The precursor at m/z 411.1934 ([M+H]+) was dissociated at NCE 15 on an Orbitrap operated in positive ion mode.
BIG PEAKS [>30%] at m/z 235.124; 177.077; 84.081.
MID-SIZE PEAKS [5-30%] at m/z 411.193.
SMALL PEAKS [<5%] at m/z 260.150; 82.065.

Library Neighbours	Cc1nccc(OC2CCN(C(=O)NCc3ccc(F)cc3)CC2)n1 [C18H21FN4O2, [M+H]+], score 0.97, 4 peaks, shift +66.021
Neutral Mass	410.1867
Candidate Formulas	C21H23FN6O2 (-1.3 ppm), C13H25ClF2N10O (-2.0 ppm), C24H30N2S2 (+2.6 ppm); 63 CHNOPSFCl formulas within 5 ppm
Formula	C21H23FN6O2
Precursor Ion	C21H24FN6O2+
Diagnostic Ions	84.081 = tetrahydropyridinium (piperidine type)
Smiles	Cn1cc(-c2cnc(OC3CCN(C(=O)NCc4ccc(F)cc4)CC3)nc2)cn1
